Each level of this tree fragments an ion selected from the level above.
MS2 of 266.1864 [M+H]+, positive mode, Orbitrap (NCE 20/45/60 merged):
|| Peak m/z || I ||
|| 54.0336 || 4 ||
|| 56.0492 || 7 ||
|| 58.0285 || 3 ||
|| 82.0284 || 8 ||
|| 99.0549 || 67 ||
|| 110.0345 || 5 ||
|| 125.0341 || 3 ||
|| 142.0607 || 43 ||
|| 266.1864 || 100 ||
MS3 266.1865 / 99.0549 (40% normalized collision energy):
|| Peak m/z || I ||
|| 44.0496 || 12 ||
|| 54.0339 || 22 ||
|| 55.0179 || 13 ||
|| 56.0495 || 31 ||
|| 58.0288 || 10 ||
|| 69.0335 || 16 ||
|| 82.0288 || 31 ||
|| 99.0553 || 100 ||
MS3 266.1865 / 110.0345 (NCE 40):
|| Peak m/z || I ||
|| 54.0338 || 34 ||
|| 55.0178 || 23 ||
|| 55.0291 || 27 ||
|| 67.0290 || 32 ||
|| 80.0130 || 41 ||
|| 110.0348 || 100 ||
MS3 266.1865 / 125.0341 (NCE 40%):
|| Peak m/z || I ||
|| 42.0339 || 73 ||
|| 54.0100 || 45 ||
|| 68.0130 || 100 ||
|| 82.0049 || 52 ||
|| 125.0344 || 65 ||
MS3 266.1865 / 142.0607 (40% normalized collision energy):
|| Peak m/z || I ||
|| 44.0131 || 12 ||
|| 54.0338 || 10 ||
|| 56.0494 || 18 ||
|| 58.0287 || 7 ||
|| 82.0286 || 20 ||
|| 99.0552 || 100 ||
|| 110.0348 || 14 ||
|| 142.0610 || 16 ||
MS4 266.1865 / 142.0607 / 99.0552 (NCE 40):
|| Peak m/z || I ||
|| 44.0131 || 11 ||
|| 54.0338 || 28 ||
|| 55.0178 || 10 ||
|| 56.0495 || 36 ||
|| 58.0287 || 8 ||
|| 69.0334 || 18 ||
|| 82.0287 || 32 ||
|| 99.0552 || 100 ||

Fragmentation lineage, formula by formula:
C14H24N3O2+, minus C10H17NO gives C4H7N2O+
C14H24N3O2+, minus C10H20O gives C4H4N3O+
C14H24N3O2+, minus C9H19N gives C5H5N2O2+
C14H24N3O2+, minus C9H16 gives C5H8N3O2+, minus CHNO gives C4H7N2O+
formula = C14H23N3O2
smiles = c1(=O)cc(C(=O)NC(CC)C2CCCCC2)n(C)[nH]1
